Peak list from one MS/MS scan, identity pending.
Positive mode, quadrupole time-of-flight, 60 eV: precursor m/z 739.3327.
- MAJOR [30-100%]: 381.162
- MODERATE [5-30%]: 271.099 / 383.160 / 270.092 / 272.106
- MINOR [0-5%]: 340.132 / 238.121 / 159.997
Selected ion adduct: [2M+Na]+
Which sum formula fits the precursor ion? C40H52N4NaO4S2+
From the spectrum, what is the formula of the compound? C20H26N2O2S
How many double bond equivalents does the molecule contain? 9
Any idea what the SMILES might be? Cc1noc(C)c1CSc1ccccc1C(=O)N1CCCCCCC1
